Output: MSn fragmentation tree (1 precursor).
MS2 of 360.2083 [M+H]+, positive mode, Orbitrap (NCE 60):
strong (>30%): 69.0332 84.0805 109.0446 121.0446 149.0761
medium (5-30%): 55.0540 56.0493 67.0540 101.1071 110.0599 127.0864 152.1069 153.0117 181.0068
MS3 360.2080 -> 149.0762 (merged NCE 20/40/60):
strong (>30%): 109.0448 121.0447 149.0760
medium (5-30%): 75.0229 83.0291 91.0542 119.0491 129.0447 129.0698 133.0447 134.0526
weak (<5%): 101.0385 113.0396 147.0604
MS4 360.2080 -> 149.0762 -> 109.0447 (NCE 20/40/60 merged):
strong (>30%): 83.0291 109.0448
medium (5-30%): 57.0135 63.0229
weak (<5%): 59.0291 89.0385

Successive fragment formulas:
C20H27FN3O2+ -(C10H17N3O2)-> C10H10F+ -(C3H4)-> C7H6F+
FORMULA	C20H26FN3O2
SMILES	O=C(NCC1(c2ccc(F)cc2)CC1)NC1CCN(C(=O)C2CC2)CC1
